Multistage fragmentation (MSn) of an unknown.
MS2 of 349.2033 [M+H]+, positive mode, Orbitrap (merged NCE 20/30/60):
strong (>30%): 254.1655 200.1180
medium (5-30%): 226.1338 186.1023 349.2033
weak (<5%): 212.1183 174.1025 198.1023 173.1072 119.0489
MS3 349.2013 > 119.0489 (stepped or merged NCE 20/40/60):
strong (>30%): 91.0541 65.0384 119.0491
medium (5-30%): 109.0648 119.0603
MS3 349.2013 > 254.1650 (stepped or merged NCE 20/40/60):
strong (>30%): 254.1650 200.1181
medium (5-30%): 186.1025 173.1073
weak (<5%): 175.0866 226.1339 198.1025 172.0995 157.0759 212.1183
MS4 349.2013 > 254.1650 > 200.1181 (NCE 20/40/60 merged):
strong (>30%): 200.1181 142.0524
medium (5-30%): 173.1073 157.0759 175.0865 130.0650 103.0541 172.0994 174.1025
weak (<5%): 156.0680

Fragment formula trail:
C21H25N4O+ -(C13H18N4)-> C8H7O+
C21H25N4O+ -(C5H5NO)-> C16H20N3+ -(C4H6)-> C12H14N3+
{"formula": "C21H24N4O", "smiles": "Cc1cc(C)c2ccc(N3CCCC(COc4ccncc4)C3)nc2n1"}
